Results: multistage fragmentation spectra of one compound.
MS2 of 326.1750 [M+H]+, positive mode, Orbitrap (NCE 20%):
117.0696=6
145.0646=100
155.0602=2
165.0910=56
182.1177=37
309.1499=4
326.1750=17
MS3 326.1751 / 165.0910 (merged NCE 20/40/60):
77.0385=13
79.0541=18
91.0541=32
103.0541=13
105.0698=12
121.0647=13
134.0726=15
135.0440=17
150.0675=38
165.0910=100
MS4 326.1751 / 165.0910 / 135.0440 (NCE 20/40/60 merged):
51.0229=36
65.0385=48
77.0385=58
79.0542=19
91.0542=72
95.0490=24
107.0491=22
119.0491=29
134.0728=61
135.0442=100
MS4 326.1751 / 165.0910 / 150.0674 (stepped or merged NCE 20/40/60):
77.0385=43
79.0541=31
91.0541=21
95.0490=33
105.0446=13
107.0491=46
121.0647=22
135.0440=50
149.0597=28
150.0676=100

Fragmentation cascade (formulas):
C20H24NO3+, minus C10H11NO gives C10H13O2+, minus C2H6 gives C8H7O2+
C20H24NO3+, minus C10H11NO gives C10H13O2+, minus CH3 gives C9H10O2+
Formula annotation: C20H23NO3. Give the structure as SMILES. COc1ccc(CCNC(=O)C2CC2c2ccccc2)cc1OC.
